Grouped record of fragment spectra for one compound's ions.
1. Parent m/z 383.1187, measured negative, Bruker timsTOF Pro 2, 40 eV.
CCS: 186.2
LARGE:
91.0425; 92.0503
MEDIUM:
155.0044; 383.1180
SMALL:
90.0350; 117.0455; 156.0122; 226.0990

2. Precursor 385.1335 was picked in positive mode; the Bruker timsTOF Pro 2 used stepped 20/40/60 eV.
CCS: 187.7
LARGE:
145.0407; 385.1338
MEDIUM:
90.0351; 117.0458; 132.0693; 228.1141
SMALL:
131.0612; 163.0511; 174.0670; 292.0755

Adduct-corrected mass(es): 384.1260 from 383.1187 as [M-H]-; 384.1262 from 385.1335 as [M+H]+.
Formula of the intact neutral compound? C19H20N4O3S
Give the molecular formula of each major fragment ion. from the [M+H]+ precursor, 228.1141 C13H14N3O+, 145.0407 C8H5N2O+, 117.0458 C7H5N2+, 90.0351 C6H4N+
Annotated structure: O=C(c1cn2ccccc2n1)N1CCCC(S(=O)(=O)Nc2ccccc2)C1
